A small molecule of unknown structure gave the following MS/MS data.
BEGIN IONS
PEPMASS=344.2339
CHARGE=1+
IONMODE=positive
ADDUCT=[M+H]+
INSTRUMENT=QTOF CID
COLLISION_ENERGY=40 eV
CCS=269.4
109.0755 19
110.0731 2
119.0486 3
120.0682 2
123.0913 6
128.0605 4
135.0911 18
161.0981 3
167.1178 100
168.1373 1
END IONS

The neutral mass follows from [M+H]+ as 344.2339 - 1.0073 = 343.2266 Da.
Formula: C20H29N3O2, +1.9 ppm, RDBE 8 (one of 21 candidates at 10 ppm).
Fragment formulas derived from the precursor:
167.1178 C9H15N2O+, loss of C11H15NO
135.0911 C8H11N2+, loss of C12H19NO2
128.0605 C10H8+, loss of C10H22N3O2
123.0913 C7H11N2+, loss of C13H19NO2
119.0486 C8H7O+, loss of C12H23N3O
109.0755 C6H9N2+, loss of C14H21NO2
Substructure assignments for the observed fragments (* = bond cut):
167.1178 *Cc1c(C)nn(CCOC)c1C
135.0911 *CCn1nc(C)c(C*)c1C
Note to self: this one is COCCn1nc(C)c(CNCc2ccc3c(c2)CC(C)(C)O3)c1C, C20H29N3O2.
